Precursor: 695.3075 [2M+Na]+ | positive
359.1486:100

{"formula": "C19H20N4O2", "precursor_ion": "C38H40N8NaO4+", "instrument": "Bruker timsTOF Pro 2", "collision_energy": "stepped 20/40/60 eV", "ccs": "248.1"}
